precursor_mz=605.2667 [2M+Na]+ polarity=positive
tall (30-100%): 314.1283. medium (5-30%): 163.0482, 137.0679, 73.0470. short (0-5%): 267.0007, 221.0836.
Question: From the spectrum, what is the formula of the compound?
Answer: C15H18FN3O2
Question: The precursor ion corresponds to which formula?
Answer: C30H36F2N6NaO4+
Question: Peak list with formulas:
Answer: 163.0482 C6H8N2NaO2+; 137.0679 C5H10N2NaO+
Question: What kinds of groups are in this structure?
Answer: lactam; urea; benzene ring; aryl fluoride
Question: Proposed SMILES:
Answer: CN1CCC(NC(=O)NC2CC2c2cccc(F)c2)C1=O
Question: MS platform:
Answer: Bruker timsTOF Pro 2
Question: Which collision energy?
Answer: 60 eV
Question: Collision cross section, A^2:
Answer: 239.3
